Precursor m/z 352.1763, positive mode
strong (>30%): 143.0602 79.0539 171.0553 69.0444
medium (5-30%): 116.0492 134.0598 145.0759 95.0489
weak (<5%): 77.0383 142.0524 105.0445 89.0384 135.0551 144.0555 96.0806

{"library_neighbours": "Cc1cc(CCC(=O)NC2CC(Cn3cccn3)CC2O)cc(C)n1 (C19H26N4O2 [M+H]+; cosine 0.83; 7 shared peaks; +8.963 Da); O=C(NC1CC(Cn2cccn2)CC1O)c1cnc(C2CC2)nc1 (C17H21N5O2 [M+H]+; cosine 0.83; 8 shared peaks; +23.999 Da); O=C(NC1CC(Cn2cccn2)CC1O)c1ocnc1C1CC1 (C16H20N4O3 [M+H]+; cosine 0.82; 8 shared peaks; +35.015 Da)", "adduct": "[M+H]+", "neutral_mass": "351.1695", "candidate_formulas": "C19H21N5O2 (-1.4 ppm), C11H23ClFN9O (-2.2 ppm), C14H24F3N5S (-4.1 ppm), C13H26ClN5O4 (+4.8 ppm); 20 CHNOPSFCl formulas within 5 ppm", "formula": "C19H21N5O2", "smiles": "O=C(NC1CC(Cn2cccn2)CC1O)c1cccc(-c2ccn[nH]2)c1", "instrument": "Orbitrap ID-X", "collision_energy": "NCE 60"}
